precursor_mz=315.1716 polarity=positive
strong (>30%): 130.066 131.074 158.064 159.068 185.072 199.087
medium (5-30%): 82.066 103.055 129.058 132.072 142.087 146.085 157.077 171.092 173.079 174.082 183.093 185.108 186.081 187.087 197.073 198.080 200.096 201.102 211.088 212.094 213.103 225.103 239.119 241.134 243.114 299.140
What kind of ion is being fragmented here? [M+H]+. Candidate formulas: C18H22N2O3 (+4.1 ppm), C8H20F2N8O3 (+5.3 ppm), C13H20F2N6O (-7.5 ppm), C23H22O (-8.7 ppm); 36 CHNOPSFCl formulas within 10 ppm. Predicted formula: C18H22N2O3. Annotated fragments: 213.103 C13H13N2O+, 199.087 C12H11N2O+, 198.080 C12H10N2O+, 186.081 C11H10N2O+, 185.072 C11H9N2O+, 159.068 C10H9NO+, 131.074 C9H9N+, 130.066 C9H8N+. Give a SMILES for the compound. n1cc(C)c(N2CCC(CC(=O)O)CC2)c2cccc(OC)c12. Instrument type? Bruker timsTOF Pro 2. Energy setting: 60 eV. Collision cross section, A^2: 175.0.
